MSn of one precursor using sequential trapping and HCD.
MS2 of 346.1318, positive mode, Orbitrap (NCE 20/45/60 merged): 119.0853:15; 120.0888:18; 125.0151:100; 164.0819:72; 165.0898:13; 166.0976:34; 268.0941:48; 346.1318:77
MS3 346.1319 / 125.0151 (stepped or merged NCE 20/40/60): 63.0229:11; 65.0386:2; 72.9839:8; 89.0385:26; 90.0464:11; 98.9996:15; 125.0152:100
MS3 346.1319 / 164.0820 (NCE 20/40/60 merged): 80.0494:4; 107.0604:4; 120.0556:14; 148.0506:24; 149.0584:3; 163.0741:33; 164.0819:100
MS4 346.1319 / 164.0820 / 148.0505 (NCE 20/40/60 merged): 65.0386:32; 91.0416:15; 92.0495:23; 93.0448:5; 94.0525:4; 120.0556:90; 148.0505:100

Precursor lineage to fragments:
C18H21ClN3O2+, minus C11H15N3O2 gives C7H6Cl+
C18H21ClN3O2+, minus C10H11ClO gives C8H10N3O+, minus CH4 gives C7H6N3O+
ADDUCT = [M+H]+
FORMULA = C18H20ClN3O2
SMILES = CC(Cc1cccc(Cl)c1)C(=O)N1CCc2nn(C)c(=O)cc2C1
